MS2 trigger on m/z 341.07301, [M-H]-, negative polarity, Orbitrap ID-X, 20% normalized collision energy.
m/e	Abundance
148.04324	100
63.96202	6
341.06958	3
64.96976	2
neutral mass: 342.0805
formula: C15H19ClN2O3S
fragments: 148.04324 C5H10NO2S-; 63.96202 O2S-
smiles: O=C(NC1CCc2c(Cl)cccc21)N1CCCS(=O)(=O)CC1
